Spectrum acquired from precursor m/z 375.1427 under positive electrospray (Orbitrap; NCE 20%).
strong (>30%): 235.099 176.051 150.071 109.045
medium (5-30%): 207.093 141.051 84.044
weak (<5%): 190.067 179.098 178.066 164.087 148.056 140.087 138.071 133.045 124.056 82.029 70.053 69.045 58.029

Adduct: [M+H]+
Neutral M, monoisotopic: 374.1354
What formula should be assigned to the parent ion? C19H18F3N4O+
Write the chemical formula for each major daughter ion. 235.099 C11H12FN4O+; 176.051 C10H7FNO+; 150.071 C9H9FN+; 141.051 C8H7F2+; 109.045 C7H6F+
Peak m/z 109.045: C7H6F+
Loss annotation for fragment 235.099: C8H6F2
Any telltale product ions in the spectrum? 109.045 = fluorobenzyl
Which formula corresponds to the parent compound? C19H17F3N4O
Total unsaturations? 12
Structural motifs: amide, benzene ring, aryl fluoride
Structure, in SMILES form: CC(c1ccc(F)c(F)c1)N(C)C(=O)c1cn(Cc2cccc(F)c2)nn1
